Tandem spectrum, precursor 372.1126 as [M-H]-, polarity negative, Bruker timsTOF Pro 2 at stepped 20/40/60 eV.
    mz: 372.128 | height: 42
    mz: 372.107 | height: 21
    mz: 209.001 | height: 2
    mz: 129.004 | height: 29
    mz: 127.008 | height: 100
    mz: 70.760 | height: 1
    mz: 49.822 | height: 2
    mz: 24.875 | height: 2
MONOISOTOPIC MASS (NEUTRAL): 373.1193. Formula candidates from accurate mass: C19H20ClN3O3 (+1.5 ppm), C16H21ClFN3O4 (-1.6 ppm), C14H20ClF4N3O2 (+5.0 ppm); 104 CHNOPSFCl formulas within 10 ppm. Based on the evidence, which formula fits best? C19H20ClN3O3. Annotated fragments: 127.008 C5H4ClN2-. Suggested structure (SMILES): O=C(O)c1cccc(CNC(=O)C2CCN(c3ccc(Cl)cn3)CC2)c1.
